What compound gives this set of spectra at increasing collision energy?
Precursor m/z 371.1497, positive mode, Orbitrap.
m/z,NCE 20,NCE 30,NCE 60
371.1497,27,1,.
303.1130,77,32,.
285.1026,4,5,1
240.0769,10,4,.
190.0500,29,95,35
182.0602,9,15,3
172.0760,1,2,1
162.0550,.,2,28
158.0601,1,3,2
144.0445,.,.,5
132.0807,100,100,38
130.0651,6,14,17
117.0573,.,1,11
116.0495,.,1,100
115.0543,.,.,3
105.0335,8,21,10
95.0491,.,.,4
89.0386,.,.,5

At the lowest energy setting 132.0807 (C9H10N+) is the base peak; at the highest, 116.0495 (C8H6N+) is.
Which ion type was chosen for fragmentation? [M+H]+
Top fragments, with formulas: 303.1130 C19H15N2O2+, 132.0807 C9H10N+, 130.0651 C9H8N+, 117.0573 C8H7N+, 116.0495 C8H6N+
Suggest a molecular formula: C22H18N4O2
Identify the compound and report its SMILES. O=C(c1coc(-c2ccccc2)n1)N1CC(n2cccn2)Cc2ccccc21
